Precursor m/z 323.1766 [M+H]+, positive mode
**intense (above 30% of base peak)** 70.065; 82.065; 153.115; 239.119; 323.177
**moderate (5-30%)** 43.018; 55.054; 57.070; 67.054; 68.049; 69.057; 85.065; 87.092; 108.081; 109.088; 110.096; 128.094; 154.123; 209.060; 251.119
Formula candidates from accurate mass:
C17H23FN2O3 (+0.2 ppm), C10H23FN8OS (-2.0 ppm), C11H24FN6O2P (+3.4 ppm), C12H23F5N2O2 (+4.2 ppm), C15H28FO4P (-5.0 ppm); 15 CHNOPSFCl formulas within 5 ppm
Elemental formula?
C17H23FN2O3
For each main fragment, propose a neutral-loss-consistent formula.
153.115 C9H15NO+, 82.065 C5H8N+, 70.065 C4H8N+
Any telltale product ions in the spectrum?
70.065 = pyrrolinium (proline/pyrrolidine immonium); 57.070 = butyl cation
Double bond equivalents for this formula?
7
What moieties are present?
amide; tertiary amine; benzene ring; pyrrolidine; aryl fluoride
Connectivity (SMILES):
C1COCCC1N1CCC(NC(=O)COc2ccc(F)cc2)C1
Which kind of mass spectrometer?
Orbitrap ID-X
Collision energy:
NCE 45
